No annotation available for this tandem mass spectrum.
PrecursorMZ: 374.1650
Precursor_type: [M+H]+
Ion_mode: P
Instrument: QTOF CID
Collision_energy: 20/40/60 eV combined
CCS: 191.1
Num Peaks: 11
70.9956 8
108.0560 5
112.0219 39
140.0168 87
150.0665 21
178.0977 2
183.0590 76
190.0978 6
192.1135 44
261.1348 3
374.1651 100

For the [M+H]+ case the neutral comes to 374.1650 - 1.0073 = 373.1577 Da.
Formula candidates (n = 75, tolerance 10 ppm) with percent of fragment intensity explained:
C18H23N5O2S +1.3 ppm, 100%
C15H24FN5O3S -1.8 ppm, 100%
C13H24ClN9S +3.6 ppm, 100%
C15H21F2N5O4 +4.2 ppm, 100%
C18H23N5O2S and C13H24ClN9S tie on the fragments. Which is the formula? C18H23N5O2S (+1.3 ppm, RDBE 10).
Main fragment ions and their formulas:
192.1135 C10H14N3O+, loss of C8H10N2OS
190.0978 C10H12N3O+, loss of C8H12N2OS
183.0590 C8H11N2OS+, loss of C10H13N3O
150.0665 C7H8N3O+, loss of C11H16N2OS
140.0168 C6H6NOS+, loss of C12H18N4O
112.0219 C5H6NS+, loss of C13H18N4O2
108.0560 C5H6N3+, loss of C13H18N2O2S
Observed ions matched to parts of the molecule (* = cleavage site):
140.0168 *C(=O)c1sc(C)nc1C
112.0219 *c1sc(C)nc1C
Solution: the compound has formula C18H23N5O2S and SMILES Cc1nc(C)c(C(=O)N2CCOC(c3ccnc(N4CCCC4)n3)C2)s1.
